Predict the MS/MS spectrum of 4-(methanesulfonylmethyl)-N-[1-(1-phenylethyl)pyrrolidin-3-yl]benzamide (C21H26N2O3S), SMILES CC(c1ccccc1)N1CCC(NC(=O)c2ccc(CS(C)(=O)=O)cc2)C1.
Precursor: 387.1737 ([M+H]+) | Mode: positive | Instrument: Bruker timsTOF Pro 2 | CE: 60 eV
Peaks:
**over 30%** 105.0704; 118.0419
**5 to 30%** 77.0391; 79.0549; 89.0390; 90.0470; 103.0549; 197.0278
**up to 5%** 204.1263
